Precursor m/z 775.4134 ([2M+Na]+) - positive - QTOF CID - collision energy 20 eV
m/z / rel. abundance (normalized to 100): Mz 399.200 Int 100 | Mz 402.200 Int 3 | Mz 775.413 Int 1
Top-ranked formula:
C19H28N4O4
double_bond_equivalents:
8
